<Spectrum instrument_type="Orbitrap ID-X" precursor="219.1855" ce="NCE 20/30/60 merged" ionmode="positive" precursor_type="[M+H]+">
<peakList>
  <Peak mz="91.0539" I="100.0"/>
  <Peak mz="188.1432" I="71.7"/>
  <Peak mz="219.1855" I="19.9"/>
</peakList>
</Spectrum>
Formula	C14H22N2
Fragments	188.1432 C13H18N+; 91.0539 C7H7+
Diagnostic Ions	91.0539 = benzyl/tropylium
Name	1-BENZYL-N,4-DIMETHYLPIPERIDIN-3-AMINE
Smiles	C1(NC)CN(Cc2ccccc2)CCC1C
